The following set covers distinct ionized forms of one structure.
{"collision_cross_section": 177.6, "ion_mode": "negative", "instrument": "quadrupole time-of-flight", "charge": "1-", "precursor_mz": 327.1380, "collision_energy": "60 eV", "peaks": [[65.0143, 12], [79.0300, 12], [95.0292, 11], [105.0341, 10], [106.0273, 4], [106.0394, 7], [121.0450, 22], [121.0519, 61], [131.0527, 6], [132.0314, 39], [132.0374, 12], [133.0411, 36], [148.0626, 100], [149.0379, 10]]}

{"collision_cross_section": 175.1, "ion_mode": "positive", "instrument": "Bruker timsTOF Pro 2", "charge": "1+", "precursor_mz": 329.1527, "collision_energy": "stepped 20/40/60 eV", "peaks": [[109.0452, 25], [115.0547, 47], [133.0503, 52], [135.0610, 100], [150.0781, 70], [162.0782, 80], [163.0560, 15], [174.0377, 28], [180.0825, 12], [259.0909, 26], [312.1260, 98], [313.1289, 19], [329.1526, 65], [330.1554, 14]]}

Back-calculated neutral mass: 328.1453 from 327.1380 as [M-H]-; 328.1454 from 329.1527 as [M+H]+.
FORMULA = C16H17FN6O
FRAGMENTS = from the [M+H]+ precursor, 312.1260 C16H15FN5O+, 135.0610 C9H8F+, 133.0503 C6H5N4+, 115.0547 C9H7+, 109.0452 C7H6F+
SMILES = Cn1ncc2c(NCC(Cc3ccc(F)cc3)C(N)=O)ncnc21
